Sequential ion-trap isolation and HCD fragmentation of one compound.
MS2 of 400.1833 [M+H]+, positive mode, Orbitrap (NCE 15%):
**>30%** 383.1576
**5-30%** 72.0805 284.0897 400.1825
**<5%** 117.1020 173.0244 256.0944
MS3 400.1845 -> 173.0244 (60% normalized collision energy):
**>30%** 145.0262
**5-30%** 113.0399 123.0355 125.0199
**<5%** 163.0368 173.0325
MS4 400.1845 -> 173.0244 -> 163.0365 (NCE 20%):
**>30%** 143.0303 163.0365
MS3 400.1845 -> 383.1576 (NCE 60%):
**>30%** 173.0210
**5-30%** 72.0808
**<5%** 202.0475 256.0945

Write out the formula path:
C19H25F3N3O3+ -(H3N)-> C19H22F3N2O3+
Formula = C19H24F3N3O3
Smiles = CC(C)N(CC(N)=O)C(=O)C1CCN(C(=O)c2ccc(C(F)(F)F)cc2)CC1
